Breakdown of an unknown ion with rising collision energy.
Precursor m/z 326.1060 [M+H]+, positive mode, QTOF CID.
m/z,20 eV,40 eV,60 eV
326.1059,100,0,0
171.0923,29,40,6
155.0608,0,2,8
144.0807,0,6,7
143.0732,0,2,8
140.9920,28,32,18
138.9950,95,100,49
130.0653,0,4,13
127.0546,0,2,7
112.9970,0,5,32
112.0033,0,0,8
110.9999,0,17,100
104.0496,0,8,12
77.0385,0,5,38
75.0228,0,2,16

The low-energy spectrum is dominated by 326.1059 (C18H17ClN3O+), the high-energy spectrum by 110.9999 (C6H4Cl+).
- Which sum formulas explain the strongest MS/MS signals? 171.0923 C11H11N2+, 138.9950 C7H4ClO+, 130.0653 C9H8N+, 110.9999 C6H4Cl+, 104.0496 C7H6N+, 77.0385 C6H5+, 75.0228 C6H3+
- From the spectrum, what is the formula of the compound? C18H16ClN3O
- In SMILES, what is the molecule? O=C(NCCc1cnn(-c2ccccc2)c1)c1ccccc1Cl
- Any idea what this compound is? 2-chloro-N-[2-(1-phenyl-1H-pyrazol-4-yl)ethyl]benzamide
